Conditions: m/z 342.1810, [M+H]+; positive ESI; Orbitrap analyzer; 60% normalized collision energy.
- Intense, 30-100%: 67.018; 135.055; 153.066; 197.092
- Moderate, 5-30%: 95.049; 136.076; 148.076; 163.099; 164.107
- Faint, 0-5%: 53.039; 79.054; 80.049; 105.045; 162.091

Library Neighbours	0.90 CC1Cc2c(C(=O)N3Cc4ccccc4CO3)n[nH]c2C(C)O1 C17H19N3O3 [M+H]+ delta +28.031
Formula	C19H23N3O3
Groups	amide; methoxy; benzene ring; pyrazole
Smiles	C1(C)Cc2c(C(=O)N3CCCc4cc(OC)ccc43)n[nH]c2C(C)O1
